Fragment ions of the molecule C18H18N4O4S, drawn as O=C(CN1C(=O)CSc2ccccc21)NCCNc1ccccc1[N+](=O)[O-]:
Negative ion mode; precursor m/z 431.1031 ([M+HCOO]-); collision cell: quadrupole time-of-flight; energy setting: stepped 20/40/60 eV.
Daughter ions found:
strong (>30%): 133.0411 385.0979
medium (5-30%): 117.0459 121.0405 121.0426 132.0337 135.0113 137.0355 142.0449 144.0558 164.0161 221.0380 263.0477 385.1067
weak (<5%): 107.0619 134.0042 134.0110 162.0718 187.0522 203.0308
